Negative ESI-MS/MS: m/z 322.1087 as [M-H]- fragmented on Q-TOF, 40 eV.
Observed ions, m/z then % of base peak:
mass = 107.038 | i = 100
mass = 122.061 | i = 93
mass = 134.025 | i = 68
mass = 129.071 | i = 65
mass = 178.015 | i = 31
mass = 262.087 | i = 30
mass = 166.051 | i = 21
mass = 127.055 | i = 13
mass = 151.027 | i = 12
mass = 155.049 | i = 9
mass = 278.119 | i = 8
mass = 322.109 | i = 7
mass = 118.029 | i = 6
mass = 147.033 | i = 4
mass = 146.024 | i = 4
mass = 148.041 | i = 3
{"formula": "C19H17NO4", "smiles": "COc1cc(NC(=O)C2C3Cc4ccccc4C32)ccc1C(=O)O", "name": "4-{1H,1aH,6H,6aH-cyclopropa[a]indene-1-amido}-2-methoxybenzoic acid"}
